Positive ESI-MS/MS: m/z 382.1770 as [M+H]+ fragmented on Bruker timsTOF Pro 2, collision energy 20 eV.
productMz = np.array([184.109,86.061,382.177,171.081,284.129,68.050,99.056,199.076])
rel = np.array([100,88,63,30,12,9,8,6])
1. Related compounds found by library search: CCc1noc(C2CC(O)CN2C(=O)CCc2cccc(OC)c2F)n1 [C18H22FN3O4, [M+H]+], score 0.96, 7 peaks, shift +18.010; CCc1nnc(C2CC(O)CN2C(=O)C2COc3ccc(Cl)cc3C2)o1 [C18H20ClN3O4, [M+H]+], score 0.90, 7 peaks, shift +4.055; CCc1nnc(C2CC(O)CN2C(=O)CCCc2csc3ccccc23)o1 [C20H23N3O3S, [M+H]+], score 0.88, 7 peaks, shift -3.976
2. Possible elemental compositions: C24H22F3N (-1.9 ppm), C21H23N3O4 (+2.3 ppm), C17H27F3NO3P (+4.4 ppm), C16H32ClN3OS2 (+5.7 ppm), C17H19N9O2 (+9.3 ppm); 78 CHNOPSFCl formulas within 10 ppm
3. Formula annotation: C21H23N3O4
4. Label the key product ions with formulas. 184.109 C8H14N3O2+; 171.081 C12H11O+; 86.061 C4H8NO+
5. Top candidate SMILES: c1cc(OC)cc2c(CC(=O)N3CC(O)CC3c3nnc(CC)o3)cccc12
